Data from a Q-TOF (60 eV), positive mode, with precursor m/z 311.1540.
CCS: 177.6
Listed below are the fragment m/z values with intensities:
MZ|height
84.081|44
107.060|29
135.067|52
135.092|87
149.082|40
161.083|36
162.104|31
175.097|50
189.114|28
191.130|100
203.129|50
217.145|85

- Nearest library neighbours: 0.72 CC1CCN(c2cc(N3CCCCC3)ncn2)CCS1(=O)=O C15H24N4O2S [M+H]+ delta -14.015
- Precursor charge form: [M+H]+
- Possible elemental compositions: C14H22N4O2S (+1.2 ppm), C21H23Cl (-6.8 ppm), C10H22N4O7 (-6.9 ppm); 30 CHNOPSFCl formulas within 10 ppm
- From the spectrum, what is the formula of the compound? C14H22N4O2S
- Main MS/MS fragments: 217.145 C12H17N4+; 203.129 C11H15N4+; 191.130 C10H15N4+; 175.097 C9H11N4+; 161.083 C8H9N4+; 149.082 C7H9N4+; 135.067 C6H7N4+; 84.081 C5H10N+
- Loss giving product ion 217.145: C2H6O2S
- Assigned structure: C1(C)CN(c2cc(N3CCCCC3)ncn2)CCS1(=O)=O
